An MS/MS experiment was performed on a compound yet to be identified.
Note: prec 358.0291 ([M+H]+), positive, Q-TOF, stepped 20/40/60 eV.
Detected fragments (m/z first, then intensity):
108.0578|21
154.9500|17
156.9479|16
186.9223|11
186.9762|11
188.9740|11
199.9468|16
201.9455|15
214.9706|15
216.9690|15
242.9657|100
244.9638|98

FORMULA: C14H16BrNO5
SMILES: COc1cc(C(=O)N2CCCC2C(=O)O)cc(OC)c1Br
NAME: 1-(4-bromo-3,5-dimethoxybenzoyl)pyrrolidine-2-carboxylic acid
